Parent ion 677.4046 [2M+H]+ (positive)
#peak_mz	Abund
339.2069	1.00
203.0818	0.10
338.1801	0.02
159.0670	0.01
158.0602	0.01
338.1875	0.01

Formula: C21H26N2O2
Fragments: 339.2069 C21H27N2O2+; 203.0818 C11H11N2O2+
Smiles: O=C(Cc1cc2ccccc2c(=O)[nH]1)NC1CCCCC12CCCC2
Name: 2-(1-oxo-1,2-dihydroisoquinolin-3-yl)-N-{spiro[4.5]decan-6-yl}acetamide
Instrument: Bruker timsTOF Pro 2
Collision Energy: 40 eV
Ccs: 260.9
